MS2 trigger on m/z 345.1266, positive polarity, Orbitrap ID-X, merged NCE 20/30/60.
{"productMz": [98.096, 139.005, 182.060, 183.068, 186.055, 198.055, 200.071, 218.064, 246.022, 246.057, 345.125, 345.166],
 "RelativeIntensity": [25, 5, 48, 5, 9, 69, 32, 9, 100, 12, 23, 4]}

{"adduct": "[M+H]+", "formula": "C18H20N2O3S", "rdbe": "10", "groups": "lactam; sulfonamide; benzene ring", "name": "6-(1-azepanylsulfonyl)-1-methylbenzo[cd]indol-2(1H)-one", "smiles": "c1(S(=O)(=O)N2CCCCCC2)ccc2c3c(cccc13)C(=O)N2C"}
